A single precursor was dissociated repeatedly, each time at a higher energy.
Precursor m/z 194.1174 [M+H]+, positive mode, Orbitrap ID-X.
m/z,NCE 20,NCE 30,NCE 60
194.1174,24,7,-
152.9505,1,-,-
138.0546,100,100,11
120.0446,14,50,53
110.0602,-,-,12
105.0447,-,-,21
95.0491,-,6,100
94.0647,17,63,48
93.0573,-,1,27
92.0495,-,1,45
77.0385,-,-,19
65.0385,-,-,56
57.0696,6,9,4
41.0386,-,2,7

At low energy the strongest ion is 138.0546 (C7H8NO2+), but at high energy 95.0491 (C6H7O+) outgrows it.
{"fragments": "138.0546 C7H8NO2+; 120.0446 C7H6NO+; 110.0602 C6H8NO+; 95.0491 C6H7O+; 94.0647 C6H8N+; 93.0573 C6H7N+; 92.0495 C6H6N+; 77.0385 C6H5+", "formula": "C11H15NO2", "smiles": "CCCCOC(=O)c1ccc(N)cc1", "name": "Butyl 4-aminobenzoate"}
